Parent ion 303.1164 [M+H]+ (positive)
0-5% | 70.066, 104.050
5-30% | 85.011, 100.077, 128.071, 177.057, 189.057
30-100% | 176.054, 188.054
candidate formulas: C8H20ClFN6OS (-0.2 ppm), C16H18N2O2S (+0.7 ppm), C10H20F2N2O4S (-6.8 ppm), C18H16F2O2 (-9.0 ppm); 49 CHNOPSFCl formulas within 10 ppm
formula: C16H18N2O2S
fragments: 188.054 C11H10NS+, 176.054 C10H10NS+, 128.071 C6H10NO2+, 100.077 C5H10NO+, 70.066 C4H8N+
groups: carboxylic acid, tertiary amine, benzene ring, pyrrolidine, thiazole
smiles: Cc1nc(-c2ccccc2)sc1CN1CCCC1C(=O)O
instrument: Bruker timsTOF Pro 2
collision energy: 40 eV
ccs: 171.3
